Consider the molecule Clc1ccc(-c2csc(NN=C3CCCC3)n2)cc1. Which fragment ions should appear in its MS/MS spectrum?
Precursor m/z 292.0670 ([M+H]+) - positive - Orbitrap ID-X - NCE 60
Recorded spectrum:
Intense [> 30 %]: 84.081; 174.025; 167.980. Moderate [5–30 %]: 210.002; 82.065; 67.054; 138.011; 83.073; 181.983. Faint [≤ 5 %]: 147.014; 208.994; 114.037; 148.022; 134.019; 165.022; 175.033.
